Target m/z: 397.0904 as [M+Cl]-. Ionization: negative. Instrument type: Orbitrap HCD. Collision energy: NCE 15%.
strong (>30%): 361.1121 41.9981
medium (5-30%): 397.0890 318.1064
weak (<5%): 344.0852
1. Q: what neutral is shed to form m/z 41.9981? C16H19ClFN3OS
2. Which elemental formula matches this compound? C17H19FN4O2S
3. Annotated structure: NC(=O)Nc1cc(-c2cccc(F)c2)sc1C(=O)NC1CCCNC1
